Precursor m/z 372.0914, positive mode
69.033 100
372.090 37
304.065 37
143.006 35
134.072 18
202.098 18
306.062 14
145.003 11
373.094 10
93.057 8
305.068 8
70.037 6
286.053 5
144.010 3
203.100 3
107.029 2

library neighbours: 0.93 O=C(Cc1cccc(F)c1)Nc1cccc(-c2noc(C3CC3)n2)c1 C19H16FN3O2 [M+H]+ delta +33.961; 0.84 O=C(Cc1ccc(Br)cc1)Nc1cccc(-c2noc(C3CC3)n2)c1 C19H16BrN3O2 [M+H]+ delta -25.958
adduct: [M+H]+
candidate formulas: C8H20ClF2N5O5S (-0.1 ppm), C12H20ClF5NO2P (+0.2 ppm), C19H15ClFN3O2 (+1.2 ppm), C12H20ClF2N5S2 (+6.6 ppm), C24H15ClFN (-9.7 ppm); 131 CHNOPSFCl formulas within 10 ppm
formula: C19H15ClFN3O2
smiles: O=C(Cc1c(F)cccc1Cl)Nc1cccc(-c2noc(C3CC3)n2)c1
instrument: Bruker timsTOF Pro 2
collision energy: 20/40/60 eV combined
ccs: 192.0
